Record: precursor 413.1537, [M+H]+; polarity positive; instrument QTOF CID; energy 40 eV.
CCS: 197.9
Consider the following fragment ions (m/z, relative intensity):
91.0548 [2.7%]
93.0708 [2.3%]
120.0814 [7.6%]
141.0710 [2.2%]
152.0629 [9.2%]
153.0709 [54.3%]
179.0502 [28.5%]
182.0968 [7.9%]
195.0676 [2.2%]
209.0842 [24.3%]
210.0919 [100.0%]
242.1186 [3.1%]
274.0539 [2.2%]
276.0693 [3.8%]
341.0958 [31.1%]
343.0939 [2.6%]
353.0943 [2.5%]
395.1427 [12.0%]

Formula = C22H24N2O4S
Smiles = CN(C(=O)c1ccc(S(=O)(=O)N2CC3CC4CC3C2C4O)cc1)c1ccccc1
